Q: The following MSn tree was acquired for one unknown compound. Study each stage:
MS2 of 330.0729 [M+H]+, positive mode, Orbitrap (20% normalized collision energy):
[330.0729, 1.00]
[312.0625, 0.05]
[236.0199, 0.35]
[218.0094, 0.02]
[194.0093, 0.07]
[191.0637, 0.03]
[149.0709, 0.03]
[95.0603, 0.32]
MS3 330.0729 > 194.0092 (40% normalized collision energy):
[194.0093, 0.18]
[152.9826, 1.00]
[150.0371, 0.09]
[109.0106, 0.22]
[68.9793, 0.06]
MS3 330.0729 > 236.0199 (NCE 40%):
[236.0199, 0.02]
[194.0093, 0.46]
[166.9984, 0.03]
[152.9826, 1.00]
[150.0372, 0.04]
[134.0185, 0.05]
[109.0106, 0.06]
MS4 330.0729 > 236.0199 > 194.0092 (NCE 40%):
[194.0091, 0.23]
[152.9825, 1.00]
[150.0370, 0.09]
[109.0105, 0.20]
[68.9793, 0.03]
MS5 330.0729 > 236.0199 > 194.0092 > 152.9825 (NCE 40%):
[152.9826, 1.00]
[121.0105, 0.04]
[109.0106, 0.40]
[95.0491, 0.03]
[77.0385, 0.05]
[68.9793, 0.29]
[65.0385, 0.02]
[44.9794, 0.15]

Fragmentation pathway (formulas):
C16H16N3OS2+ -(C7H8N2O)-> C9H8NS2+
C16H16N3OS2+ -(C5H6N2)-> C11H10NOS2+ -(C2H2O)-> C9H8NS2+ -(C2H3N)-> C7H5S2+
Q: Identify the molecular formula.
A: C16H15N3OS2
Q: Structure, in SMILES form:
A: Cc1nc(-c2cccs2)c(CCC(=O)Nc2ccccn2)s1
